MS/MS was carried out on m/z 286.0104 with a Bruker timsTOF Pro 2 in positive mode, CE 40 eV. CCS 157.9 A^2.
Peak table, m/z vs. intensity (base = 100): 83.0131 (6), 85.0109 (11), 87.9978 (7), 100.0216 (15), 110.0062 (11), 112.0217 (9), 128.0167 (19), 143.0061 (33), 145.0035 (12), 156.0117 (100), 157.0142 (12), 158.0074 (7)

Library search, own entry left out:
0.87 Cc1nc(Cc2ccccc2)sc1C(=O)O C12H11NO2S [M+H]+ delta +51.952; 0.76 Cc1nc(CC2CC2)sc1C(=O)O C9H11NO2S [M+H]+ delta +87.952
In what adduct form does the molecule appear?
[M+H]+
Possible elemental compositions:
C7H12ClF4NS2 (-1.6 ppm), C12H9ClFNO2S (+1.6 ppm), C9H10ClF2NO3S (-2.4 ppm), C9H8Cl2F3N3 (-5.7 ppm), C7H9F2N3O3S2 (-7.8 ppm); 46 CHNOPSFCl formulas within 10 ppm
Formula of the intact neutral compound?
C12H9ClFNO2S
SMILES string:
Cc1nc(Cc2ccc(F)cc2Cl)sc1C(=O)O
